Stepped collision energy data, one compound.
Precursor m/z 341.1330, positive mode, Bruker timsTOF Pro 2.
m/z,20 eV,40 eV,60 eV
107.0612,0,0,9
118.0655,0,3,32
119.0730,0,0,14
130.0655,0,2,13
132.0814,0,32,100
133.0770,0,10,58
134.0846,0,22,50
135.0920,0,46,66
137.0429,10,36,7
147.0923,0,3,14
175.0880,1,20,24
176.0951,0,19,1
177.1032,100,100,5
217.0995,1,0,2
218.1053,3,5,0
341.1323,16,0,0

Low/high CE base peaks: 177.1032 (C10H13N2O+) / 132.0814 (C9H10N+).
Q: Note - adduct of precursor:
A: [M+H]+
Q: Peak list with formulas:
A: 177.1032 C10H13N2O+, 176.0951 C10H12N2O+, 175.0880 C10H11N2O+, 147.0923 C9H11N2+, 137.0429 C8H9S+, 135.0920 C8H11N2+, 134.0846 C8H10N2+, 133.0770 C8H9N2+
Q: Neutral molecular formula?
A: C19H20N2O2S
Q: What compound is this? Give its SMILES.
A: CC(=O)N1CCc2cc(NC(=O)CSc3ccc(C)cc3)ccc21
Q: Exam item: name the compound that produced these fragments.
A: N-(1-acetyl-2,3-dihydro-1H-indol-5-yl)-2-[(4-methylphenyl)sulfanyl]acetamide
